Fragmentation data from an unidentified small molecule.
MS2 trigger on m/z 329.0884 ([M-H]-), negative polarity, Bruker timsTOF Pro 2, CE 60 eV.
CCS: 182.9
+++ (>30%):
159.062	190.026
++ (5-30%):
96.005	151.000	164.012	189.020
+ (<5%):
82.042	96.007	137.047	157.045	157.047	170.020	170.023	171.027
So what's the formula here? C16H15FN4OS
SMILES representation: Cc1sc(C(=O)NCc2ncnn2C)cc1-c1ccc(F)cc1
Which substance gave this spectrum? 4-(4-fluorophenyl)-5-methyl-N-[(1-methyl-1H-1,2,4-triazol-5-yl)methyl]thiophene-2-carboxamide
